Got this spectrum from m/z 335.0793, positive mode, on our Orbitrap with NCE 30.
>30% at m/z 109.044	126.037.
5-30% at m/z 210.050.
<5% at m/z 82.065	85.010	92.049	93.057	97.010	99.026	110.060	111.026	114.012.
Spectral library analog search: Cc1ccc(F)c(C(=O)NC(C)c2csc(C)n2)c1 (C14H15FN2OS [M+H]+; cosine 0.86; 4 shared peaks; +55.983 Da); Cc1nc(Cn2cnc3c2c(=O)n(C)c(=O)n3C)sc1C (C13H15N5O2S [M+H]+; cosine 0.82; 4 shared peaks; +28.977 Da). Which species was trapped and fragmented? [M+H]+. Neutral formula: C15H15FN4S2. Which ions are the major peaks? 210.050 C9H9FN3S+; 126.037 C6H8NS+; 109.044 C7H6F+; 85.010 C4H5S+. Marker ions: 109.044 = fluorobenzyl. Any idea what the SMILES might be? Cc1ccsc1CNn1cnnc1SCc1ccccc1F.
